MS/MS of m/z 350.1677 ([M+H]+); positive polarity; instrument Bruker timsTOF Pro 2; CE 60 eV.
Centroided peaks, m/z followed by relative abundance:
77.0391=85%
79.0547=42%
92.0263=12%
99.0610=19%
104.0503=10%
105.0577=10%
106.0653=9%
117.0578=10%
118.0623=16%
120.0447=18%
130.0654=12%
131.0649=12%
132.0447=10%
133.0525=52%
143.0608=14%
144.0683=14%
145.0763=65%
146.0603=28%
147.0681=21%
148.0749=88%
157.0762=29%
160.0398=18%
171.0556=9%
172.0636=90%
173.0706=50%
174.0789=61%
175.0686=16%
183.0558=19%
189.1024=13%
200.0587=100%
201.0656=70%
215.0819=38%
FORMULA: C18H21F2N3O2
SMILES: COc1ccccc1-n1ncc(C(=O)NCC2CCCC2(F)F)c1C
